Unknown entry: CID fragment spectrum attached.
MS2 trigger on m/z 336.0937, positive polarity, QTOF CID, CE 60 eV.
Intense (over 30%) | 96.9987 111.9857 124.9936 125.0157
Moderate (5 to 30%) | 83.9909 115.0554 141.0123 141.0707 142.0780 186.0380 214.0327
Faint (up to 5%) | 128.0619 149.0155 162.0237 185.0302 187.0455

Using [M+H]+, the arithmetic 336.0937 - 1.0073 gives 335.0864 Da for M.
Of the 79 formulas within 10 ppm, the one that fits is C16H18ClN3OS (+1.5 ppm, RDBE 9).
Proposed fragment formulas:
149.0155 C9H6Cl+, loss of C7H13N3OS
142.0780 C11H10+, loss of C5H9ClN3OS
141.0707 C11H9+, loss of C5H10ClN3OS
141.0123 C5H5N2OS+, loss of C11H14ClN
125.0157 C7H6Cl+, loss of C9H13N3OS; chlorobenzyl
115.0554 C9H7+, loss of C7H12ClN3OS
111.9857 C4H2NOS+, loss of C12H17ClN2
96.9987 C4H3NS+, loss of C12H16ClN2O
83.9909 C3H2NS+, loss of C13H17ClN2O
Portions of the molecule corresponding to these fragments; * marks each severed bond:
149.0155 *CC(*)Cc1ccccc1Cl
141.0123 *C(=O)c1csc(CN)n1
125.0157 *Cc1ccccc1Cl
111.9857 *C(=O)c1csc(*)n1
The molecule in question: 1-(4-{2-[(2-chlorophenyl)methyl]pyrrolidine-1-carbonyl}-1,3-thiazol-2-yl)methanamine (C16H18ClN3OS), SMILES NCc1nc(C(=O)N2CCCC2Cc2ccccc2Cl)cs1.
